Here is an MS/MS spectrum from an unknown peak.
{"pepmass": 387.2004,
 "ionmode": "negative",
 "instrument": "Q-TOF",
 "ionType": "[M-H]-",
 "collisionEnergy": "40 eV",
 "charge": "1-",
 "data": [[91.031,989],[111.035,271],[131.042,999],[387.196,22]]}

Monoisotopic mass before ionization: 388.2075. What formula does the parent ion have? C21H25F2N4O-. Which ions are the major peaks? 131.042 C5H5F2N2-; 111.035 C5H4FN2-; 91.031 C5H3N2-. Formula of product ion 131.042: C5H5F2N2-. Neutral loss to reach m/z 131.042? C16H20N2O. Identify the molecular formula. C21H26F2N4O. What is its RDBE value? 10. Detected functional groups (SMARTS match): amide, tertiary amine, benzene ring, pyrrolidine, pyrazole. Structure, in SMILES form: Cn1cc(C(=O)NCC2CN(Cc3ccccc3)CC23CCC3)c(C(F)F)n1.
